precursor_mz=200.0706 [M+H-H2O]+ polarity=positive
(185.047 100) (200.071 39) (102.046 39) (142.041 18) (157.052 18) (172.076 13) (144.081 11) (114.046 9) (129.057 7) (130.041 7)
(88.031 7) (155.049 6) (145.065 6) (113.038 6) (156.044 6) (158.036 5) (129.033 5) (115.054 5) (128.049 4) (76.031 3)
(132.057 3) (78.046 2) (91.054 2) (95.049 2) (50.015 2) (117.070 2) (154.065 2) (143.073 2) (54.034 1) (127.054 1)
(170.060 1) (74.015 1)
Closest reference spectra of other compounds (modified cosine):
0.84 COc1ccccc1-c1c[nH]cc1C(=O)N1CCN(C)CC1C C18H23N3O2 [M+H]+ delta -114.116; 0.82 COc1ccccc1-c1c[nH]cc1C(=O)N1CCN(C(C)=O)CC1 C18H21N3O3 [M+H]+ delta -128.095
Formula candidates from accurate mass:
C12H11NO3 (0.0 ppm), C10H13F2NS (+1.0 ppm), C6H12N5O2P (+4.7 ppm); 5 CHNOPSFCl formulas within 5 ppm
Which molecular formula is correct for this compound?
C12H11NO3
What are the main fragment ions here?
185.047 C11H7NO2+; 172.076 C11H10NO+; 157.052 C10H7NO+; 144.081 C10H10N+; 142.041 C10H6O+
Annotated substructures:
carboxylic acid; methoxy; benzene ring
Putative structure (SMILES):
COc1ccccc1-c1c[nH]cc1C(=O)O
So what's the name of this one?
4-(2-methoxyphenyl)-1H-pyrrole-3-carboxylic acid
Instrument:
Orbitrap ID-X, MSn scans merged into one pseudo-MS2
Energy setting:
stepped or merged NCE 20/30/40/60
